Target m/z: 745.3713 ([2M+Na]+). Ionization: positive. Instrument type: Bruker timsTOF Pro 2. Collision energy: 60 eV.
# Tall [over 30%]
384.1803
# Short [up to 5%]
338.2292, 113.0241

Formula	C21H23N5O
Fragments	384.1803 C21H23N5NaO+
Smiles	O=C(Cn1cnc(-c2ccccc2)n1)N1CCN(Cc2ccccc2)CC1
